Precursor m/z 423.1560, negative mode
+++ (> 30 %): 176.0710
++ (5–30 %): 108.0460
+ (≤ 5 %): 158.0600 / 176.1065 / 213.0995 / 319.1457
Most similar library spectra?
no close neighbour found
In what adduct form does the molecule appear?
[M+HCOO]-
Proposed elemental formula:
C22H22N2O4
Structure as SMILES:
CC(NC(=O)COc1cccc(N2CCCC2=O)c1)c1cc2ccccc2o1
Which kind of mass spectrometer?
Bruker timsTOF Pro 2
Collision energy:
60 eV
CCS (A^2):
199.3
